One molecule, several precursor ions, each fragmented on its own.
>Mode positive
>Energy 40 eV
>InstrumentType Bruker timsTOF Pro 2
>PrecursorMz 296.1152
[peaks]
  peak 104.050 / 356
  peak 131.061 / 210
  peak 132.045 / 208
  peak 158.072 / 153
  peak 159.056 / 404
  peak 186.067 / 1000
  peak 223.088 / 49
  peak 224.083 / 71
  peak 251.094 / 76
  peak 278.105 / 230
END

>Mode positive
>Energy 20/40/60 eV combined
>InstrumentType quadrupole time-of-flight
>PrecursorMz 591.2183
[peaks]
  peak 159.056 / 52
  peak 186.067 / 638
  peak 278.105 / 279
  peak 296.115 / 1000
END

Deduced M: 295.1079 from 296.1152 as [M+H]+, 295.1055 from 591.2183 as [2M+H]+.
1. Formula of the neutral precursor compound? C15H13N5O2
2. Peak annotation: from the [2M+H]+ precursor, 296.115 C15H14N5O2+, 278.105 C15H12N5O+, 186.067 C10H8N3O+
3. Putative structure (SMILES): Cc1cc(C(=O)Nc2cnccc2O)ccc1-n1cncn1
